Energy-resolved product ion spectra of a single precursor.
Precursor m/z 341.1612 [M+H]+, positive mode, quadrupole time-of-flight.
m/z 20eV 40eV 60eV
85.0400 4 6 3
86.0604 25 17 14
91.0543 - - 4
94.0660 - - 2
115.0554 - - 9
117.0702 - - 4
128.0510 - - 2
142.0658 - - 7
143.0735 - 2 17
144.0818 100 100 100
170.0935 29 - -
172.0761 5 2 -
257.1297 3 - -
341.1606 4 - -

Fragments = 170.0935 C7H12N3O2+, 144.0818 C10H10N+, 143.0735 C10H9N+, 86.0604 C4H8NO+
Formula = C18H20N4O3
Smiles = Cc1nnc(C2COCCN2C(=O)Cc2c[nH]c3c(C)cccc23)o1
